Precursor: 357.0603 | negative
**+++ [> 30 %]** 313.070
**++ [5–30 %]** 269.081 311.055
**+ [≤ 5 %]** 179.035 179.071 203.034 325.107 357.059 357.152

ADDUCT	[M-H]-
CANDIDATE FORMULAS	C17H17F3OS2 (+0.8 ppm), C13H15ClN4O6 (-1.2 ppm), C11H19FN2O6S2 (+2.0 ppm), C18H14O8 (-3.6 ppm); 72 CHNOPSFCl formulas within 5 ppm
FORMULA	C18H14O8
FRAGMENTS	313.070 C17H13O6-; 311.055 C17H11O6-; 269.081 C16H13O4-
INSTRUMENT	Orbitrap ID-X
COLLISION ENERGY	NCE 15%
